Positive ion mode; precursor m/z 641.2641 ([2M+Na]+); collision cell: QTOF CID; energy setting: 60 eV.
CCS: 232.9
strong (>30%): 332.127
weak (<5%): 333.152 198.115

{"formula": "C16H20FNO4", "fragments": "332.127 C16H20FNNaO4+", "smiles": "CC1(C(=O)O)CCN(C(=O)CCCOc2ccc(F)cc2)C1"}
